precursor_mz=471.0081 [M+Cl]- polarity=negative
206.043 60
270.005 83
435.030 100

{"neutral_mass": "436.0385", "formula": "C19H17FN2O3S3", "precursor_ion": "C19H17ClFN2O3S3-", "fragments": "435.030 C19H16FN2O3S3-", "groups": "amide, aniline nitrogen, sulfonamide, thioether, benzene ring, thiophene, aryl fluoride", "smiles": "CSc1cccc(NC(=O)c2sccc2S(=O)(=O)N(C)c2ccc(F)cc2)c1", "instrument": "Orbitrap ID-X", "collision_energy": "15% (normalized)"}
